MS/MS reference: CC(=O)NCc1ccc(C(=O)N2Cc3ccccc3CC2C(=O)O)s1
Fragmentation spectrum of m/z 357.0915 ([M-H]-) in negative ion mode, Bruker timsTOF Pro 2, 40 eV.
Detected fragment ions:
TALL:
279.1136,220.0771,184.0764,158.0616 [C10H8NO-],154.0296,140.0178 [C6H6NOS-],128.0507 [C9H6N-],112.0221 [C5H6NS-]
Ion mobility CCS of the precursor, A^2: 202.6
